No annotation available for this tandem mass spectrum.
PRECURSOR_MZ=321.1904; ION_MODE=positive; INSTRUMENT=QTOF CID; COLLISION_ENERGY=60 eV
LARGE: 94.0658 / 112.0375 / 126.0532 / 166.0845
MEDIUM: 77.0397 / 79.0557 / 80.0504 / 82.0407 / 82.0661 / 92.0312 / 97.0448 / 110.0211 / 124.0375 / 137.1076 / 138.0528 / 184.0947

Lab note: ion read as [M+H]+, so M = 321.1904 - 1.0073 = 320.1831 Da.
10 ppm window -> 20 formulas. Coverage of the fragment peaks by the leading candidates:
C14H23F3N4O +2.3 ppm, 100%
C12H20N10O +3.0 ppm, 95%
C11H24N6O5 +7.2 ppm, 93%
Only C14H23F3N4O explains m/z 92.0312, assigning it to C3H4F2N+; C12H20N10O does not.
Fragments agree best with C14H23F3N4O, which has 4 rings plus double bonds and a +2.3 ppm error.
What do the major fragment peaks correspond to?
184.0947 C7H13F3NO+, loss of C7H11N3
166.0845 C7H11F3N+, loss of C7H13N3O
138.0528 C5H7F3N+, loss of C9H17N3O
126.0532 C4H7F3N+, loss of C10H17N3O
124.0375 C4H5F3N+, loss of C10H19N3O
112.0375 C3H5F3N+, loss of C11H19N3O
92.0312 C3H4F2N+, loss of C11H20FN3O
The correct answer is rac-[(2R,3S)-1-[(1-tert-butyl-1H-1,2,3-triazol-4-yl)methyl]-2-(trifluoromethyl)piperidin-3-yl]methanol, C14H23F3N4O, SMILES CC(C)(C)n1cc(CN2CCCC(CO)C2C(F)(F)F)nn1.
